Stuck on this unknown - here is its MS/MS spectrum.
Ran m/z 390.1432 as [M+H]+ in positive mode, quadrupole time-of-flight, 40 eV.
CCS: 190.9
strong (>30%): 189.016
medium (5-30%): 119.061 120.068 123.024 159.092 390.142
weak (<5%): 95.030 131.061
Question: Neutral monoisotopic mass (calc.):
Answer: 389.1351
Question: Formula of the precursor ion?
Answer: C20H19F3N3O2+
Question: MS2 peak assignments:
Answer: 189.016 C8H4F3O2+, 123.024 C7H4FO+, 119.061 C7H7N2+
Question: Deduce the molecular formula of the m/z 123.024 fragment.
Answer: C7H4FO+
Question: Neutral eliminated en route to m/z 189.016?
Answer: C12H15N3
Question: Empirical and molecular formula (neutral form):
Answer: C20H18F3N3O2
Question: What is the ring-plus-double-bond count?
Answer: 12
Question: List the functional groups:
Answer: amide; benzene ring; pyridine; piperidine; trifluoromethyl
Question: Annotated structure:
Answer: c1ccnc2[nH]cc(C3CCN(C(=O)c4ccccc4OC(F)(F)F)CC3)c12
